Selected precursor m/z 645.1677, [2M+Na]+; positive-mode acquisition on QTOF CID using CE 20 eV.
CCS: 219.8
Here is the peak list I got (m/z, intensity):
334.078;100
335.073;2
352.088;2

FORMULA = C14H12F3N3O2
